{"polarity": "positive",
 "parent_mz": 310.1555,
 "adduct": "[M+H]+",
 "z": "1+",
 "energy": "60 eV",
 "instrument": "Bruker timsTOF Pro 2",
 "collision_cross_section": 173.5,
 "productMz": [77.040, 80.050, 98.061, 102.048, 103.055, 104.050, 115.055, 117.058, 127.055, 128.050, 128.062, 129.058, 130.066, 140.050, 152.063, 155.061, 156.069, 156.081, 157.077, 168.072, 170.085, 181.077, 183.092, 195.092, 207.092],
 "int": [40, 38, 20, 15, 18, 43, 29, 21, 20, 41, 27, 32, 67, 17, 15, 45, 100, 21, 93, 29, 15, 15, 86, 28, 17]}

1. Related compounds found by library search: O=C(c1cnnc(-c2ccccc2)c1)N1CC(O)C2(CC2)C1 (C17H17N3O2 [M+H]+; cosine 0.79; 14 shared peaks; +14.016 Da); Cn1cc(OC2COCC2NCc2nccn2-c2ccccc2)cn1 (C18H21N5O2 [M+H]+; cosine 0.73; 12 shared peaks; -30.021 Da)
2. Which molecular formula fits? C18H19N3O2
3. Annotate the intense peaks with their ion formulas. 157.077 C10H9N2+, 156.069 C10H8N2+, 155.061 C10H7N2+
4. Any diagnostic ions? 77.040 = phenyl
5. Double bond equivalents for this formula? 11
6. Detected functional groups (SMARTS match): amide; benzene ring
7. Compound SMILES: O=C(c1cnnc(-c2ccccc2)c1)N1CCCOCC12CC2
